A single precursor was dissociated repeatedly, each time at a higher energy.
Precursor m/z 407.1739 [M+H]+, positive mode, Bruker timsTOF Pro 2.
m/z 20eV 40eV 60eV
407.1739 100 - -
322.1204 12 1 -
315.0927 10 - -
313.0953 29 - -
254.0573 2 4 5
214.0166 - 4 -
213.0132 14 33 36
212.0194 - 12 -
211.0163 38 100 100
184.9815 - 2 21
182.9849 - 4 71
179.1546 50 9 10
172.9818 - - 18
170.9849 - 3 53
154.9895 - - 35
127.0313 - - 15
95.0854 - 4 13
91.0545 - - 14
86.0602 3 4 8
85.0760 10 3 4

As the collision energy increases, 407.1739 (C21H28ClN2O4+) gives way to 211.0163 (C10H8ClO3+) as the dominant ion.
fragments: 322.1204 C17H21ClNO3+, 313.0953 C14H18ClN2O4+, 211.0163 C10H8ClO3+, 182.9849 C8H4ClO3+, 179.1546 C11H19N2+, 170.9849 C7H4ClO3+, 154.9895 C7H4ClO2+, 127.0313 C7H8Cl+
formula: C21H27ClN2O4
smiles: CC(=O)N1CCN(C(=O)c2cc(Cl)c3c(c2)OCCCO3)CC12CCCCC2
name: 1-[4-(9-chloro-3,4-dihydro-2H-1,5-benzodioxepine-7-carbonyl)-1,4-diazaspiro[5.5]undecan-1-yl]ethan-1-one
